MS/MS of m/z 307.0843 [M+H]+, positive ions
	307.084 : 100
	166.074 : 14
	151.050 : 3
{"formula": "C15H15ClN2O3", "smiles": "COc1ccc(NC(=O)COc2ccc(Cl)cc2C)cn1", "instrument": "Orbitrap ID-X", "collision_energy": "NCE 15"}
